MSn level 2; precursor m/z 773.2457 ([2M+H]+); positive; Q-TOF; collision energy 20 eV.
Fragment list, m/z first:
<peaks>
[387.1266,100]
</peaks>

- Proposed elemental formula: C19H16F2N4O3
- What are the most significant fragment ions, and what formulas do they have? 387.1266 C19H17F2N4O3+
